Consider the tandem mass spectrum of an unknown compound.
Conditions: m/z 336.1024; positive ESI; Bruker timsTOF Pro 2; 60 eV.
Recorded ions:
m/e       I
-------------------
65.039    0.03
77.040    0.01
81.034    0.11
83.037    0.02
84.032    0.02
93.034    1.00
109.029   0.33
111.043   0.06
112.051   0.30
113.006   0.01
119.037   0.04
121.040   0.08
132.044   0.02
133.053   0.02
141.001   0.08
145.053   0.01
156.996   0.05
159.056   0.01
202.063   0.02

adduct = [M+H]+
neutral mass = 335.0940
fragments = 141.001 C6H5O2S+, 112.051 C4H6N3O+, 93.034 C6H5O+
formula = C15H17N3O4S
smiles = O=S(=O)(Nc1ccc(O)nn1)c1ccc(OC2CCCC2)cc1
